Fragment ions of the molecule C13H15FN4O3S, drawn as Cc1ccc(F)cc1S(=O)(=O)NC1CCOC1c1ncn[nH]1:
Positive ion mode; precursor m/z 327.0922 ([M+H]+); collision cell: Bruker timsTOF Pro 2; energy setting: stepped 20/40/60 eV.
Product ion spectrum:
83.029=0.157 83.048=0.060 96.020=0.081[C3H2N3O+] 109.045=0.672[C7H6F+] 110.072=0.244[C5H8N3+] 123.067=0.101 124.075=0.129 135.067=0.204[C6H7N4+] 136.074=0.157 137.082=0.068[C6H9N4+] 138.067=0.157[C6H8N3O+] 327.093=1.000[C13H16FN4O3S+]
CCS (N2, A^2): 168.1
